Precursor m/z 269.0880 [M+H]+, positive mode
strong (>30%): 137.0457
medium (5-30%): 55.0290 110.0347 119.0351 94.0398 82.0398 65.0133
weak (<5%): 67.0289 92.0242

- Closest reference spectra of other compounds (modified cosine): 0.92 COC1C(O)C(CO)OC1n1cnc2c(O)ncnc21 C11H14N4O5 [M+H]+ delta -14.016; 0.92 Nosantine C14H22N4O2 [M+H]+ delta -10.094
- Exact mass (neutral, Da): 268.0808
- Anyone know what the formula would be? C10H12N4O5
- Determine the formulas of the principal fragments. 137.0457 C5H5N4O+, 119.0351 C5H3N4+
- Neutral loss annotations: C5H8O4 (an anhydropentose) to 137.0457
- Identify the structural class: Nucleosides, nucleotides, and analogues > Purine nucleosides
- Notes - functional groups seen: alcohol; imidazole; pyrimidine
- Structure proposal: O=c1nc[nH]c2c1ncn2C1OC(CO)C(O)C1O
- Known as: inosine
- Instrument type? Orbitrap ID-X, MSn scans merged into one pseudo-MS2
- Energy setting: stepped or merged NCE 15/20/40/60
